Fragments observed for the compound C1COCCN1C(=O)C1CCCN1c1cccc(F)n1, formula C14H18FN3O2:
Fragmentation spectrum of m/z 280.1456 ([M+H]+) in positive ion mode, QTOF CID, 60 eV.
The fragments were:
76.019 13
78.035 8
96.025 58 C5H3FN+
123.037 37 C6H4FN2+
125.051 18 C6H6FN2+
137.053 10 C7H6FN2+
149.051 38 C8H6FN2+
151.066 6 C8H8FN2+
163.067 17 C9H8FN2+
165.083 100 C9H10FN2+
